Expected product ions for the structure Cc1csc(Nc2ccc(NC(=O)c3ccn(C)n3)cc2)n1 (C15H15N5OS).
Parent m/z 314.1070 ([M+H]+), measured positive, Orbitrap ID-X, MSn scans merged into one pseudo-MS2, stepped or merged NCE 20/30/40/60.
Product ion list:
109.040 100
127.050 50
314.107 44
54.034 28
199.098 6
52.018 5
65.038 3
296.097 2
